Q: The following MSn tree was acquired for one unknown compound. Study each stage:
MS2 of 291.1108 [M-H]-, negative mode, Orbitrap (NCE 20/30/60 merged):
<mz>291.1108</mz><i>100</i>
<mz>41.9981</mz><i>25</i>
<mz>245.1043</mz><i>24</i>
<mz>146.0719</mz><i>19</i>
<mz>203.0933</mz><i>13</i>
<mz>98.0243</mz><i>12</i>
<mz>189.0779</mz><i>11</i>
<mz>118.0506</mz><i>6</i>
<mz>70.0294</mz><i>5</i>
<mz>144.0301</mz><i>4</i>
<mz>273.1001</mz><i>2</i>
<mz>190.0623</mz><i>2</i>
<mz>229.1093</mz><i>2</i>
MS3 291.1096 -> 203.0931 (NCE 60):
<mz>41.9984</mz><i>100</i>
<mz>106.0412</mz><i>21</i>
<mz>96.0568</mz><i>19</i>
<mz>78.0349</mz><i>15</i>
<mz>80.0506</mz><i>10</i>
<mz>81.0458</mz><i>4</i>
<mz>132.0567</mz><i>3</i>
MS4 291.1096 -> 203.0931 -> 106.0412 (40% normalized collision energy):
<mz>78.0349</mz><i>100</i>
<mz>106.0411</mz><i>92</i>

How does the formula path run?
C13H15N4O4- -(C3H4O3)-> C10H11N4O-
1. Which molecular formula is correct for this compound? C13H16N4O4
2. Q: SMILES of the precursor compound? Cc1cc2ncc(C(=O)NCC(C)(O)C(=O)O)c(C)n2n1
